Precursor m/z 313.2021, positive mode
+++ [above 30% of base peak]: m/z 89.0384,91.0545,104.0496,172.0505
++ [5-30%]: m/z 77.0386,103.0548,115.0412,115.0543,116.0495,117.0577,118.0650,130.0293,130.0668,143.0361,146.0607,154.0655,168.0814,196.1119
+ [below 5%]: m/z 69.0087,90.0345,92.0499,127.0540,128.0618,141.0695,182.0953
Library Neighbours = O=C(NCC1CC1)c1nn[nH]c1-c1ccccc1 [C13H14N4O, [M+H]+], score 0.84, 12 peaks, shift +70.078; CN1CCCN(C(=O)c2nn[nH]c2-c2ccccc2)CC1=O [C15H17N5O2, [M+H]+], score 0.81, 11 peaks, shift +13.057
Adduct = [M+H]+
Formula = C18H24N4O
Fragments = 172.0505 C9H6N3O+; 104.0496 C7H6N+; 92.0499 C6H6N+; 90.0345 C6H4N+; 77.0386 C6H5+
Smiles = CC(C)CC1CCCN(C(=O)c2nn[nH]c2-c2ccccc2)C1
Instrument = Bruker timsTOF Pro 2
Collision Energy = 60 eV
Ccs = 256.9
